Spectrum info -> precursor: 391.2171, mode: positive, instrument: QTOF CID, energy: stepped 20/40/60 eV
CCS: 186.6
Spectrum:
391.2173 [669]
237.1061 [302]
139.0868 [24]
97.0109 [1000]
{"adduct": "[M+H]+", "formula": "C20H30N4O2S", "smiles": "N1(C(=O)NCC2CCN(Cc3cccs3)CC2)CCCC2C(=O)N(C)CC21"}
